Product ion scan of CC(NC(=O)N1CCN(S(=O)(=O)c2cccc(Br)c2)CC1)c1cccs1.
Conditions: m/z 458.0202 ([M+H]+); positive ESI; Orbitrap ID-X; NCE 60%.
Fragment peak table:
- 67.0542 [6]
- 85.0760 [15]
- 86.0839 [7]
- 94.0414 [5]
- 111.0263 [100]
- 172.9600 [21]
- 182.9557 [14]
- 218.9116 [8]
